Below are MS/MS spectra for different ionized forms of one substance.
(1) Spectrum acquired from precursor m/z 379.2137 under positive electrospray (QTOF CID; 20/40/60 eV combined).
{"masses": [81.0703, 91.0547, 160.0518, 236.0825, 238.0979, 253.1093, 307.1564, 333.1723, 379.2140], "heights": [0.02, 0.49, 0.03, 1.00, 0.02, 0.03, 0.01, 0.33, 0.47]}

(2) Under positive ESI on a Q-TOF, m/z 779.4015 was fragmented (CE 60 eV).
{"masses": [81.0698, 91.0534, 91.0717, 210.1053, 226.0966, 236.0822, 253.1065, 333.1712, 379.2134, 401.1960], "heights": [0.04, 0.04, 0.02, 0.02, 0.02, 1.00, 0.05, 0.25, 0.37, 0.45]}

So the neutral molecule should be 378.2064 from 379.2137 as [M+H]+; 378.2061 from 779.4015 as [2M+Na]+.
Best-fit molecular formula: C22H26N4O2. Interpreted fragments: from the [M+H]+ precursor, 333.1723 C20H21N4O+; 253.1093 C14H13N4O+; 236.0825 C14H10N3O+; 160.0518 C8H6N3O+; 91.0547 C7H7+. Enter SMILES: CCOC1CC(CCNC(=O)c2cnc3c(cnn3Cc3ccccc3)c2)C1.
